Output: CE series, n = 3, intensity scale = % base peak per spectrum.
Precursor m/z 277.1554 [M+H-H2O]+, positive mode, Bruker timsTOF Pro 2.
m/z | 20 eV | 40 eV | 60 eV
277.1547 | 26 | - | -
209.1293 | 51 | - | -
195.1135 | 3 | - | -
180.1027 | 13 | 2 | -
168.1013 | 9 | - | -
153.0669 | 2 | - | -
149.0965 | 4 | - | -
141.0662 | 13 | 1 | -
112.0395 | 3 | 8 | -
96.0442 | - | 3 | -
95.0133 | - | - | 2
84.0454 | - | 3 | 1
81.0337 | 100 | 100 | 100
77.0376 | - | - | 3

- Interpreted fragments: 209.1293 C11H17N2O2+; 180.1027 C10H14NO2+; 141.0662 C6H9N2O2+; 81.0337 C5H5O+
- So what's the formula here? C15H22N2O4
- SMILES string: CCC(C)(O)CNC(=O)C1CC(=O)N(Cc2ccco2)C1
